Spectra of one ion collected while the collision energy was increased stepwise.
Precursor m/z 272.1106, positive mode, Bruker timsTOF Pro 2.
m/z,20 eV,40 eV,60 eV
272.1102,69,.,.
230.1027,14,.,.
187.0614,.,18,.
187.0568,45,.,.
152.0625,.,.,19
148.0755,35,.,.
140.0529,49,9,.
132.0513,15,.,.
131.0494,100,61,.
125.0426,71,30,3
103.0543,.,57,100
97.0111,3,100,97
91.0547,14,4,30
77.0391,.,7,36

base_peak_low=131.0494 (C9H7O+); base_peak_high=103.0543 (C8H7+)
{"adduct": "[M+H-NH3]+", "formula": "C16H20N2OS", "smiles": "CC(Cc1cccs1)NC(=O)CC(N)c1ccccc1"}
